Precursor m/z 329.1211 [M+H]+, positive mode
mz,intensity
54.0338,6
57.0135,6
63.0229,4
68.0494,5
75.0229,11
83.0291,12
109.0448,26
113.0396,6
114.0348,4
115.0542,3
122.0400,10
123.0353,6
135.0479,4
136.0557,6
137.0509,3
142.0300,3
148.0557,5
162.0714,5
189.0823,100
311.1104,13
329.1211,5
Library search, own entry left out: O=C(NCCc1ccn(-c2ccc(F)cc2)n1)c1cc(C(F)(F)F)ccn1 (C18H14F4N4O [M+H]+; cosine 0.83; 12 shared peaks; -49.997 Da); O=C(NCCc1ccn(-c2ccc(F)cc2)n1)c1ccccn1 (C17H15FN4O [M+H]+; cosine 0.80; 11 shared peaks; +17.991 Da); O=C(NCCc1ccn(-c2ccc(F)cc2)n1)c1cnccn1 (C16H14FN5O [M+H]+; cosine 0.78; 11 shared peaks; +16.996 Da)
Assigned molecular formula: C17H14F2N4O
List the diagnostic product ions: 109.0448 = fluorobenzyl
Compound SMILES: O=C(NCCc1ccn(-c2ccc(F)cc2)n1)c1ccc(F)cn1
Instrument: Orbitrap ID-X, MSn scans merged into one pseudo-MS2
CE: merged NCE 20/30/40/60
